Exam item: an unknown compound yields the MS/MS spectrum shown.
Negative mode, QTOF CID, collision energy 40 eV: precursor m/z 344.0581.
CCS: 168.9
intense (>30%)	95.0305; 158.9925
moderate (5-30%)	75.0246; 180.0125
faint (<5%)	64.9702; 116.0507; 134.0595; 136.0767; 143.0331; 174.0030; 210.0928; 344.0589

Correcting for [M-H]-, the parent compound comes out at 344.0581 + 1.0073 = 345.0654 Da.
100 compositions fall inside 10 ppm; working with C15H14F3NO3S (+2.1 ppm; RDBE 8).
Key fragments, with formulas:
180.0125 C8H6NO2S-, loss of C7H7F3O
158.9925 C6H4FO2S-, loss of C9H9F2NO
136.0767 C8H10NO-, loss of C7H3F3O2S
134.0595 C8H8NO-, loss of C7H5F3O2S
116.0507 C8H6N-, loss of C7H7F3O3S
95.0305 C6H4F-, loss of C9H9F2NO3S
64.9702 HO2S-, loss of C15H12F3NO
The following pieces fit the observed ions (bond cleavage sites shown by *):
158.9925 *S(=O)(=O)c1ccccc1F
136.0767 *NC(C)c1cccc(O*)c1
134.0595 *NC(C)c1cccc(O*)c1
116.0507 *NC(C)c1cccc(*)c1
Identified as CC(NS(=O)(=O)c1ccccc1F)c1cccc(OC(F)F)c1 (molecular formula C15H14F3NO3S).
